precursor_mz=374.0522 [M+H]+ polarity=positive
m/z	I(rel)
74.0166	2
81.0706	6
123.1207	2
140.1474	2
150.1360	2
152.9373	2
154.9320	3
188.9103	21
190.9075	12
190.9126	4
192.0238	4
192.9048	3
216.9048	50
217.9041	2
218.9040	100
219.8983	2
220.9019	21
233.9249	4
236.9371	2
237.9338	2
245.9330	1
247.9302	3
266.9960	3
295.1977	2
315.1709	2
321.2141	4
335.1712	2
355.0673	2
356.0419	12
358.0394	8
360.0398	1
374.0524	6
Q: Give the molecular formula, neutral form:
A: C16H21BrClNO2
Q: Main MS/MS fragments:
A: 356.0419 C16H20BrClNO+, 216.9048 C7H3BrClO+, 188.9103 C6H3BrCl+
Q: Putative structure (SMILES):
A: O=C(NCC1(CCO)CCCCC1)c1ccc(Br)cc1Cl
Q: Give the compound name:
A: 4-bromo-2-chloro-N-{[1-(2-hydroxyethyl)cyclohexyl]methyl}benzamide
Q: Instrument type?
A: Bruker timsTOF Pro 2
Q: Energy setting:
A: 20/40/60 eV combined
Q: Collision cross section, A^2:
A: 176.7
